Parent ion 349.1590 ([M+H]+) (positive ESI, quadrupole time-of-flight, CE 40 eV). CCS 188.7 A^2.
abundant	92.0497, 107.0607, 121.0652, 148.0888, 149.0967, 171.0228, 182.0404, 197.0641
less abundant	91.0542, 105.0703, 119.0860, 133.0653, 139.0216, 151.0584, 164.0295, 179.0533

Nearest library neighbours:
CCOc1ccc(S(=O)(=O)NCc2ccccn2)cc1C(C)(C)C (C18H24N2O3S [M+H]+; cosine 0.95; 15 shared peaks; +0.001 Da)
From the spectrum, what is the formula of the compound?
C18H24N2O3S
Mass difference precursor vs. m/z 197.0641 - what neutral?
C8H12N2O
SMILES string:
CCOc1ccc(C(C)(C)C)cc1S(=O)(=O)NCc1ccccn1
